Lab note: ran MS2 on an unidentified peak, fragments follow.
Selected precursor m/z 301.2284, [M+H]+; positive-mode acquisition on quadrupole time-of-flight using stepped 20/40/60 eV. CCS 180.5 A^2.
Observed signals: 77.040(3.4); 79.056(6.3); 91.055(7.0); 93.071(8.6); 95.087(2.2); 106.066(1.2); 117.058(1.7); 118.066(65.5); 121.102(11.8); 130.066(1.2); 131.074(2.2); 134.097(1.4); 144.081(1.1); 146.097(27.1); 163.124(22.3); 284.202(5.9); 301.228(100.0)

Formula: C19H28N2O
Smiles: O=C(CCC1CCCCC1)NCCC1CNc2ccccc21
